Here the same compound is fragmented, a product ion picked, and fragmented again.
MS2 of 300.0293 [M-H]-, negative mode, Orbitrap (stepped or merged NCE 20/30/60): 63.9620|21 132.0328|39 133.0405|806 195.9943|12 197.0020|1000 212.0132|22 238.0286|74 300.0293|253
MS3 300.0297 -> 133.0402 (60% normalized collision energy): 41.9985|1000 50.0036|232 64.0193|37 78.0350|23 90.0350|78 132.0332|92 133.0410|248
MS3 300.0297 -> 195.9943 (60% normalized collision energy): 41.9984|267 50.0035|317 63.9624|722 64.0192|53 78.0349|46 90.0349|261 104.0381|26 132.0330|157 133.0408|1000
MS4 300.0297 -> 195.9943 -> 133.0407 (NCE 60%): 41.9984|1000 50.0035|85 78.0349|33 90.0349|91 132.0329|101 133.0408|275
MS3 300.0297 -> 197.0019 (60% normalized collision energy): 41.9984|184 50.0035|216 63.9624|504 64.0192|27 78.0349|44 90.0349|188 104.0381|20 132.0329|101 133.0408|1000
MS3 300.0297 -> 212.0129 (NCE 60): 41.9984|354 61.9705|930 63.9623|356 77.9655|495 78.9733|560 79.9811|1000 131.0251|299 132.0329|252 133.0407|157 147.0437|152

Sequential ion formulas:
C10H10N3O6S- -(C3H5NO5S)-> C7H5N2O-
C10H10N3O6S- -(C3H6NO3)-> C7H4N2O3S-
C10H10N3O6S- -(C3H5NO3)-> C7H5N2O3S-
C10H10N3O6S- -(C3H4O3)-> C7H6N3O3S-
Based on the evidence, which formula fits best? C10H11N3O6S
Elucidated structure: C(CO)(NS(=O)(=O)c1ccc2[nH]c(=O)[nH]c2c1)C(=O)O
